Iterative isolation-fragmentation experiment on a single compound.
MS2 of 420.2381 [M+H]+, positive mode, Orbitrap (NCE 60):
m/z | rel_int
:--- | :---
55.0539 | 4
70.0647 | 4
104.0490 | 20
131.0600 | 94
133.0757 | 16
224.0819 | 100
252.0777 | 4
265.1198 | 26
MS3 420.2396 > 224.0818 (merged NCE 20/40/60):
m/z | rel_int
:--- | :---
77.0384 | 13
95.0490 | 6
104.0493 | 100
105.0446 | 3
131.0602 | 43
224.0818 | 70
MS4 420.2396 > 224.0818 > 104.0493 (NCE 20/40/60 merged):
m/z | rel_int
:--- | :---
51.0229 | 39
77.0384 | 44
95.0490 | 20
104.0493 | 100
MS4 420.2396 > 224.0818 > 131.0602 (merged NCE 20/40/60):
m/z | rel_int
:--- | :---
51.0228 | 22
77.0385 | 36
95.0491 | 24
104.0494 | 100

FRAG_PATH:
C24H30N5O2+ -(C11H20N2O)-> C13H10N3O+ -(C5H3NO)-> C8H7N2+
formula: C24H29N5O2
name: 1-(4-CYCLOHEXYLPIPERAZIN-1-YL)-2-[2-(5-PHENYL-1,3,4-OXADIAZOL-2-YL)-1H-PYRROL-1-YL]ETHAN-1-ONE
smiles: O=C(Cn1cccc1-c1nnc(-c2ccccc2)o1)N1CCN(C2CCCCC2)CC1
